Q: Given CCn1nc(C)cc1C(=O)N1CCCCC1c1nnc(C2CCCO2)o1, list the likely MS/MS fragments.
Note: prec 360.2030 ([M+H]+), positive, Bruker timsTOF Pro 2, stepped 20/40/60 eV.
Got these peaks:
mz_values <- c(137.0718, 109.0404, 220.1453, 360.2040, 277.1304)
intensity_values <- c(100, 46, 30, 20, 2)
label <- c("C7H9N2O+", "C5H5N2O+", "C12H18N3O+", "C18H26N5O3+", NA)
